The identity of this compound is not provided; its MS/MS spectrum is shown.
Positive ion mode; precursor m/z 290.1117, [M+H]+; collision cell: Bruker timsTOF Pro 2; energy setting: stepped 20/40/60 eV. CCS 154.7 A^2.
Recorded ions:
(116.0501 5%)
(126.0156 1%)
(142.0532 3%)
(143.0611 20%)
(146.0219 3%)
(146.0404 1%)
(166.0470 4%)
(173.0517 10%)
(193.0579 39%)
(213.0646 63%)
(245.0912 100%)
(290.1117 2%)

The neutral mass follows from [M+H]+ as 290.1117 - 1.0073 = 289.1044 Da.
Mass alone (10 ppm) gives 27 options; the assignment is C12H14F3N3O2, error +2.1 ppm, RDBE 6.
Given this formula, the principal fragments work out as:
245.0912 C11H12F3N2O+, loss of formamide (or NH3 + CO) (CH3NO)
213.0646 C10H8F3N2+, loss of C2H7NO2
146.0219 C6H3F3N+, loss of C6H12N2O2
Portions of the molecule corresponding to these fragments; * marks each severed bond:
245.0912 *C1CC(OC)CN1c1cccc(C(F)(F)F)n1
213.0646 *C1CC(*)N(c2cccc(C(F)(F)F)n2)C1
146.0219 *c1cccc(C(F)(F)F)n1
The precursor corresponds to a C12H14F3N3O2 species with structure COC1CC(C(N)=O)N(c2cccc(C(F)(F)F)n2)C1.
